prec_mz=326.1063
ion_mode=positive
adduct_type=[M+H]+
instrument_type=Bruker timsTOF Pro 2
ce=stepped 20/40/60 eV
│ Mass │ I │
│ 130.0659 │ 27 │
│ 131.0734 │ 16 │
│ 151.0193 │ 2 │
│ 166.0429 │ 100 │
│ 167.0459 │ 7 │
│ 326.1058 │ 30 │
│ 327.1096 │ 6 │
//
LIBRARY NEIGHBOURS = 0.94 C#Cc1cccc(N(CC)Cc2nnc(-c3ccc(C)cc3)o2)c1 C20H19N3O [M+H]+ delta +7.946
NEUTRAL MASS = 325.0982
FORMULA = C18H16ClN3O
FRAGMENTS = 166.0429 C9H9ClN+, 131.0734 C9H9N+, 130.0659 C9H8N+
GROUPS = aniline nitrogen; benzene ring; pyrimidine; aryl chloride
SMILES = C(c1nc2ccccc2c(=O)n1C)N1CCc2c(Cl)cccc21
